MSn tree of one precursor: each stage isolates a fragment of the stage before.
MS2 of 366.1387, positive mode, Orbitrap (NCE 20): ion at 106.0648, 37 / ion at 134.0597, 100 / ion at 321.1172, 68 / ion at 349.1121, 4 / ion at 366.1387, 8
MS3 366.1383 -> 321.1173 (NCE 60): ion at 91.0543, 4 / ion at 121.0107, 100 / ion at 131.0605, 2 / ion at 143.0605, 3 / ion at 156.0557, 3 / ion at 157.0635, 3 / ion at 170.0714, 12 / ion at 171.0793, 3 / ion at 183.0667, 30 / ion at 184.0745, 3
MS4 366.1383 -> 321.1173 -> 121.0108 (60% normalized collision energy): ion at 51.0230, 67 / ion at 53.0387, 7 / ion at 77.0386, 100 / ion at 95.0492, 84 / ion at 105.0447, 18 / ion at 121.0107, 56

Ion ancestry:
C19H20N5OS+ -(CH3NO)-> C18H17N4S+ -(C11H12N4)-> C7H5S+
ADDUCT	[M+H]+
FORMULA	C19H19N5OS
SMILES	CCc1c(C#N)c(SC(C(N)=O)c2ccccc2)nc(N(C)C)c1C#N
